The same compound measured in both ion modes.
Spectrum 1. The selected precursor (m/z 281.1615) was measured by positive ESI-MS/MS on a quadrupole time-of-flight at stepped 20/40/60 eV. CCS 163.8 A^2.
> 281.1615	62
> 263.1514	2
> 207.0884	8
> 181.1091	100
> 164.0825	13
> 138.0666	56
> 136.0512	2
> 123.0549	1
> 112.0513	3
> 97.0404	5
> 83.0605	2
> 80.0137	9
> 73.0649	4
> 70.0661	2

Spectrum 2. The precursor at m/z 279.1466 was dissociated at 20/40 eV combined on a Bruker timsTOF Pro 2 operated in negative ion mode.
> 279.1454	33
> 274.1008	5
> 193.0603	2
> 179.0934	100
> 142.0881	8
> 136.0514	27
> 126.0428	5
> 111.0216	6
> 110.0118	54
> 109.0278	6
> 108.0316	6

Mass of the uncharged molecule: 280.1542 from 281.1615 as [M+H]+; 280.1539 from 279.1466 as [M-H]-.
1. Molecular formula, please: C13H20N4O3
2. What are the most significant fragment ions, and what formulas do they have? from the [M-H]- precursor, 179.0934 C8H11N4O-, 142.0881 C7H12NO2-, 136.0514 C6H6N3O-, 109.0278 C6H5O2-, 108.0316 C5H4N2O-
3. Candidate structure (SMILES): CC(C)C(O)C(=O)N1CCN(c2ccc(=O)[nH]n2)CC1
